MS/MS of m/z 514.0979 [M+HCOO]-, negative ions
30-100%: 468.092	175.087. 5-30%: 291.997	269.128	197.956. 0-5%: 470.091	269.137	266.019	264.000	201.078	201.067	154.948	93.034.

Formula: C23H24BrN3O3
Precursor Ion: C24H25BrN3O5-
Fragments: 468.092 C23H23BrN3O3-, 269.128 C16H17N2O2-, 175.087 C10H11N2O-
Groups: amide, benzene ring, piperidine, aryl bromide
Smiles: O=C(NC1CC1)c1cccc(NC(=O)C2CCN(C(=O)c3ccc(Br)cc3)CC2)c1
Instrument: Bruker timsTOF Pro 2
Collision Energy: 40 eV
Ccs: 226.8
